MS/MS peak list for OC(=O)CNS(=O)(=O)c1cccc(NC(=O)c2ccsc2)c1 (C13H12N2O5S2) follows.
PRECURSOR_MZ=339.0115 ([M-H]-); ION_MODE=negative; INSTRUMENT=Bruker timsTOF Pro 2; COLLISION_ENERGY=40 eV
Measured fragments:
82.996:6[C4H3S-] 126.002:10[C5H4NOS-] 197.003:12[C7H5N2O3S-] 202.034:100[C11H8NOS-] 218.028:11 265.996:34[C11H8NO3S2-] 281.007:13[C11H9N2O3S2-]
Collision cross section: 168.9
